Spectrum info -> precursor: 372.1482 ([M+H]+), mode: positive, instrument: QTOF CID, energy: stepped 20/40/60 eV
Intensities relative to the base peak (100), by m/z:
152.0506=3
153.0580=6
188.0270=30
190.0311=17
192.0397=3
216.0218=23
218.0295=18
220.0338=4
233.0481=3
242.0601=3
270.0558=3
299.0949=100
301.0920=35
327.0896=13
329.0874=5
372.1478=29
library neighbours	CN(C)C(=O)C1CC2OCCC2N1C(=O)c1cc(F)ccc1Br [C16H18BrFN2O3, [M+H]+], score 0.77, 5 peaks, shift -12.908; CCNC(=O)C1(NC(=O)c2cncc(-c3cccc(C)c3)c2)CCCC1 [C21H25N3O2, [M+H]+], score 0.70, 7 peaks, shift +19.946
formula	C20H22ClN3O2
smiles	c1(-c2cncc(C(=O)NC3(C(=O)NCC)CCCC3)c2)ccc(Cl)cc1
